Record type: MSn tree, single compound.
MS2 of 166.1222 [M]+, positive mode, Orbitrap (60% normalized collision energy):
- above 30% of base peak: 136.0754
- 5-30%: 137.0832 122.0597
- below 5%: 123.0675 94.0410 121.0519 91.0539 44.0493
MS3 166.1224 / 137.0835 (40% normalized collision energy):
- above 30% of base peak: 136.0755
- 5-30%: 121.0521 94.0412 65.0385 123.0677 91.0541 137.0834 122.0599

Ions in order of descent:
C10H16NO+, minus C2H5 gives C8H11NO+
Question: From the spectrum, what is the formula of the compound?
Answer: C10H16NO+
Question: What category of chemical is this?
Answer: Aniline and substituted anilines
Question: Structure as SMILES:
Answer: CC[N+](C)(C)c1cccc(O)c1
Question: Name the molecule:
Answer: edrophonium
